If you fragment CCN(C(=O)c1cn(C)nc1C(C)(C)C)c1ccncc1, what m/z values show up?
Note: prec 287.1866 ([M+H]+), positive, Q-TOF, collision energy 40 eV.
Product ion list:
peak_list = {95.061: (2, "C5H7N2+"), 106.066: (4, "C7H8N+"), 121.077: (2, "C7H9N2+"), 122.084: (5, "C7H10N2+"), 123.056: (15, "C6H7N2O+"), 123.092: (4, "C7H11N2+"), 137.072: (2, "C7H9N2O+"), 147.092: (8, "C9H11N2+"), 148.090: 2, 150.079: (6, "C8H10N2O+"), 164.119: (17, "C9H14N3+"), 165.103: (100, "C9H13N2O+")}
